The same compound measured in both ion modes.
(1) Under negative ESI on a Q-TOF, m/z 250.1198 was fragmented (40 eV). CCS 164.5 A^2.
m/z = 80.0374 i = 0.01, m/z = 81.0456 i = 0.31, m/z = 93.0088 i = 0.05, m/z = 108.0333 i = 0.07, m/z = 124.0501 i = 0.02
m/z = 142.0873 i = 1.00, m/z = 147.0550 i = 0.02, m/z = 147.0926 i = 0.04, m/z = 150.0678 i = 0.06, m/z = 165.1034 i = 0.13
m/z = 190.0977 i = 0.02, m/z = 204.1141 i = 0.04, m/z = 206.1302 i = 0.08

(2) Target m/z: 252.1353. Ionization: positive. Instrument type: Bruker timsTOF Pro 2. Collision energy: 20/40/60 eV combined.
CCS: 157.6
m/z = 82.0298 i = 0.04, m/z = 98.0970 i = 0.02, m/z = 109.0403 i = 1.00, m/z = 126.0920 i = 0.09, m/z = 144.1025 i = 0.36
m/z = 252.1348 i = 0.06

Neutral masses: 251.1271 from 250.1198 as [M-H]-, 251.1280 from 252.1353 as [M+H]+.
Formula: C12H17N3O3
Fragments: from the [M-H]- precursor, 206.1302 C11H16N3O-, 165.1034 C9H13N2O-, 142.0873 C7H12NO2-, 108.0333 C5H4N2O-, 81.0456 C4H5N2-
Smiles: Cc1[nH]ncc1C(=O)N1CCC(C(=O)O)CC1C
